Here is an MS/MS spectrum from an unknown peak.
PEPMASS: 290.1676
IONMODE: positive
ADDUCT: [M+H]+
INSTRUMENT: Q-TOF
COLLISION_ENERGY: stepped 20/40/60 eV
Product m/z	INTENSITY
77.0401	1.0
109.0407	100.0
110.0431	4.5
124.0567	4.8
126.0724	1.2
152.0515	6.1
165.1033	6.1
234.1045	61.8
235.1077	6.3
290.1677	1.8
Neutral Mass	289.1590
Formula	C16H20FN3O
Smiles	c1(C(=O)N(C)c2ccccc2F)cc(C)n(C(C)(C)C)n1
